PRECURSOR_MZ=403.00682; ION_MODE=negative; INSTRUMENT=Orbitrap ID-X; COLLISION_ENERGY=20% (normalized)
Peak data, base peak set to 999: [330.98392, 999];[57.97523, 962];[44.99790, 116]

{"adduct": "[M-H]-", "formula": "C17H12N2O6S2", "smiles": "O=C(O)CCN1C(=O)C(=Cc2ccc(-c3ccc([N+](=O)[O-])cc3)o2)SC1=S"}
